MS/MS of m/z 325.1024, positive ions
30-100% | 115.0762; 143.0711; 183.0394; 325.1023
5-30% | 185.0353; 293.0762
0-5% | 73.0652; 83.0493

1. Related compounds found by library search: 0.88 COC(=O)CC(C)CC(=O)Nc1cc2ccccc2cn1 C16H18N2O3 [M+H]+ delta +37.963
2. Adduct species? [M+H]+
3. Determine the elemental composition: C15H17FN2O3S
4. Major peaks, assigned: 293.0762 C14H14FN2O2S+, 183.0394 C8H8FN2S+, 143.0711 C7H11O3+, 115.0762 C6H11O2+, 73.0652 C4H9O+
5. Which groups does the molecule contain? ester, amide, methoxy, benzene ring, thiazole, aryl fluoride
6. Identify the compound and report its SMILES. COC(=O)CC(C)CC(=O)Nc1nc2c(C)c(F)ccc2s1
7. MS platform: Bruker timsTOF Pro 2
8. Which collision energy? 20 eV
9. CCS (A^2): 171.0
